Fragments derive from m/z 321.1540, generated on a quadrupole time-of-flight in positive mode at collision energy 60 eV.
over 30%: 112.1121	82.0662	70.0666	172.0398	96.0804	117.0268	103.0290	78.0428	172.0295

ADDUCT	[M+H]+
FORMULA	C13H19F3N4O2
SMILES	Cn1cc(NC(=O)N(CC(C)(C)O)C2CC2)c(C(F)(F)F)n1
